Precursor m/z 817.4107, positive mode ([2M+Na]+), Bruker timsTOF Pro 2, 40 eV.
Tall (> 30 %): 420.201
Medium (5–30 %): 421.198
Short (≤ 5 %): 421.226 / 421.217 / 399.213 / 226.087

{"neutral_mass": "397.2114", "precursor_ion": "C42H54N10NaO6+", "fragments": "420.201 C21H27N5NaO3+", "formula": "C21H27N5O3", "rdbe": "11", "groups": "amide, secondary amine, benzene ring, piperidine, pyrrolidine", "smiles": "Cc1c(C(=O)N2CCCC2c2cccc3c2OCCO3)nnn1C1CCNCC1", "name": "4-{4-[2-(2,3-dihydro-1,4-benzodioxin-5-yl)pyrrolidine-1-carbonyl]-5-methyl-1H-1,2,3-triazol-1-yl}piperidine"}
